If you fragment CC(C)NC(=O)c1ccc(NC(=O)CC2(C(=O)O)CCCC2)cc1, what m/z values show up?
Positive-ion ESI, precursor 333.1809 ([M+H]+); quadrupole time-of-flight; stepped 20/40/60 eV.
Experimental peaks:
m/e: 333.182 120.045 287.176 315.171 163.051 179.118 92.049 83.085 202.123 94.065 205.098 245.129 146.023 107.060 137.071 203.120
Height: 100 49 30 18 16 14 11 11 10 9 8 8 8 8 7 7
